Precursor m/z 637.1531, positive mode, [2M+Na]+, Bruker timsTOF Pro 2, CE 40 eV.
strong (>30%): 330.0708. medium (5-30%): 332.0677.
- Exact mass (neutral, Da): 307.0813
- Which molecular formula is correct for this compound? C14H17N3OS2
